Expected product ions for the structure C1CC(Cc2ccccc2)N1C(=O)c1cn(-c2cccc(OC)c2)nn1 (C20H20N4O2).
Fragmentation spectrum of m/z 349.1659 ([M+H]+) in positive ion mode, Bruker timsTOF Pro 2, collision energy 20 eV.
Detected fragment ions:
peak 131.0859 61 C10H11+ / peak 146.0603 10 C9H8NO+ / peak 147.0680 9 C7H7N4+ / peak 148.0761 27 C9H10NO+ /
peak 174.0554 100 / peak 176.0710 12 / peak 198.0919 8 / peak 202.0617 32 C10H8N3O2+ /
peak 219.0882 9 C10H11N4O2+ / peak 231.0881 52 C11H11N4O2+ / peak 252.1025 32 / peak 349.1669 21 C20H21N4O2+
